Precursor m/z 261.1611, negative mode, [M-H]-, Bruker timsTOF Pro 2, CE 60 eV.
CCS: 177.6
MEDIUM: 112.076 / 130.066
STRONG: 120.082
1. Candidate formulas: C15H22N2O2 (+0.9 ppm), C12H23FN2O3 (-3.4 ppm), C10H23ClN6 (+4.2 ppm), C13H27O3P (-5.4 ppm), C14H27ClO2 (-6.0 ppm); 7 CHNOPSFCl formulas within 10 ppm
2. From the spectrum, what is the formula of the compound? C15H22N2O2
3. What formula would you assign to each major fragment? 130.066 C9H8N-, 120.082 C8H10N-, 112.076 C6H10NO-
4. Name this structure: N'-(2,6-dimethylphenyl)-N-propylbutanediamide
5. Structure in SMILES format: CCCNC(=O)CCC(=O)Nc1c(C)cccc1C
